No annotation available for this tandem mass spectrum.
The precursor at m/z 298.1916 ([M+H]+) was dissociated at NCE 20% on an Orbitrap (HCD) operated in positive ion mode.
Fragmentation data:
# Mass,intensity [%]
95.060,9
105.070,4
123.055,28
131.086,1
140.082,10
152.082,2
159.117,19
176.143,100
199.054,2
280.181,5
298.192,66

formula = C18H23N3O
smiles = C(=O)(Cc1ccn(C)n1)N1CCCCC1c1ccc(C)cc1
